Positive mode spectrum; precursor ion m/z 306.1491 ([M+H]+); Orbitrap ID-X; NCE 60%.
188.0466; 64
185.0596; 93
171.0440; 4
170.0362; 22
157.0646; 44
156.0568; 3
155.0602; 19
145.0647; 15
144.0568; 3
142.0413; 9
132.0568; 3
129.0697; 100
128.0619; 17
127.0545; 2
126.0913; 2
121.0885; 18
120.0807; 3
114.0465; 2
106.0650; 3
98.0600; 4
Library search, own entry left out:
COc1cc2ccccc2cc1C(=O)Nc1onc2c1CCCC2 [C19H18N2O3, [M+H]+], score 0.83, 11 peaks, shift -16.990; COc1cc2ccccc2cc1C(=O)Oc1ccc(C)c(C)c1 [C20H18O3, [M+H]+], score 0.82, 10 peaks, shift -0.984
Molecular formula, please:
C20H19NO2
Major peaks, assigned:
185.0596 C12H9O2+, 170.0362 C11H6O2+, 157.0646 C11H9O+, 145.0647 C10H9O+, 142.0413 C10H6O+, 129.0697 C10H9+, 128.0619 C10H8+, 121.0885 C8H11N+
double_bond_equivalents:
12
Give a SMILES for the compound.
COc1c(C(=O)Nc2ccc(C)cc2C)ccc2ccccc12
